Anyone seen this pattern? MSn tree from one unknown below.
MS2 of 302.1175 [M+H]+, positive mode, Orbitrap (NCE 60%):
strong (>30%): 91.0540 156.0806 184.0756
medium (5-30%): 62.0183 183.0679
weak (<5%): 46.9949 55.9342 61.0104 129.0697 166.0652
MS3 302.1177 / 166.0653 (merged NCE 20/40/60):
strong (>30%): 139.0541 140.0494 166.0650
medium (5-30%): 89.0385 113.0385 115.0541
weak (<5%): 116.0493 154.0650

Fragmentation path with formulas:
C20H16NO2+, minus C8H8O2 gives C12H8N+
Q: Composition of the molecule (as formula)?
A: C20H15NO2
Q: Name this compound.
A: N-Dibenzo[b,d]furan-3-yl-2-phenylacetamide
Q: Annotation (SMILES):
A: c1c(NC(=O)Cc2ccccc2)ccc2c1oc1ccccc12
